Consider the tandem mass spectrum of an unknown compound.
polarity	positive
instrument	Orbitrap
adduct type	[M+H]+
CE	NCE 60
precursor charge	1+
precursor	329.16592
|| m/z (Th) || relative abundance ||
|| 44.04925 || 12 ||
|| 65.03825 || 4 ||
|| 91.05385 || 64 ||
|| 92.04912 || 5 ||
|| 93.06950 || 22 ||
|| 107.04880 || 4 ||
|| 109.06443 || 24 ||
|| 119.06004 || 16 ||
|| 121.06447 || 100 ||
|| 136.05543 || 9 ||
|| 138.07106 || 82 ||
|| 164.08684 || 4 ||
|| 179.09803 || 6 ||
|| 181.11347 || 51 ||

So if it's [M+H]+, the molecule itself is 329.16592 - 1.0073 = 328.1586 Da.
formula_candidates=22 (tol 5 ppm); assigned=C19H21FN2O2; error=-0.2 ppm; rdbe=10
Consistent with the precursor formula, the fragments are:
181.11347 C10H14FN2+, loss of C9H8O2
138.07106 C8H9FN+, loss of C11H13NO2
121.06447 C8H9O+, loss of C11H13FN2O
109.06443 C7H9O+, loss of C12H13FN2O
93.06950 C7H9+, loss of C12H13FN2O2
91.05385 C7H7+, loss of C12H15FN2O2; benzyl/tropylium
44.04925 C2H6N+, loss of C17H16FNO2
Which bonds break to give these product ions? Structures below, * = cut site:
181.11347 *N1CCN(c2ccc(F)cc2)CC1
121.06447 *Cc1ccccc1OC
109.06443 *c1ccccc1OC
93.06950 *Cc1ccccc1*
What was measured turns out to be COc1ccccc1CC(=O)N1CCN(c2ccc(F)cc2)CC1, i.e. C19H21FN2O2.
